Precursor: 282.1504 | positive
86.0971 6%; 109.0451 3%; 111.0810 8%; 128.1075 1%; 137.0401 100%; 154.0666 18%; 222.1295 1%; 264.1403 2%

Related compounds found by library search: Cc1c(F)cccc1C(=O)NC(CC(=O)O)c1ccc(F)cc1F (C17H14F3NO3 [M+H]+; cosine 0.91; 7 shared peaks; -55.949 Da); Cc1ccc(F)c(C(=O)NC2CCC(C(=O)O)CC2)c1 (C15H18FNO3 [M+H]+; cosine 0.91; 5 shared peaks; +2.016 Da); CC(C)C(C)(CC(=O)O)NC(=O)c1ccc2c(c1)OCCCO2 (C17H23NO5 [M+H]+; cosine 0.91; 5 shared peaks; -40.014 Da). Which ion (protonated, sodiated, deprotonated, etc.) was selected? [M+H]+. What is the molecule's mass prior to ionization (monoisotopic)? 281.1427. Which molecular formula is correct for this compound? C15H20FNO3. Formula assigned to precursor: C15H21FNO3+. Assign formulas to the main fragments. 154.0666 C8H9FNO+, 137.0401 C8H6FO+, 111.0810 C7H11O+, 86.0971 C5H12N+. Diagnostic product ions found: 109.0451 = fluorobenzyl. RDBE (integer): 6. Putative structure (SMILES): c1(C(=O)NC(CC)(CC)CC(=O)O)ccc(F)cc1C. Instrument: Bruker timsTOF Pro 2. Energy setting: 20 eV. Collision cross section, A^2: 233.2.
